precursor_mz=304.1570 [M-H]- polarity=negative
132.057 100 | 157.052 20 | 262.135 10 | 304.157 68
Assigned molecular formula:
C18H19N5
Major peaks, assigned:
262.135 C17H16N3-, 157.052 C8H5N4-, 132.057 C7H6N3-
Key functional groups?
guanidine, benzene ring, imidazole
Connectivity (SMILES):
c1cc(C2N=C(N)Nc3nc4ccccc4n32)ccc1C(C)C
Instrument:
Orbitrap ID-X
Collision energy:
20% (normalized)
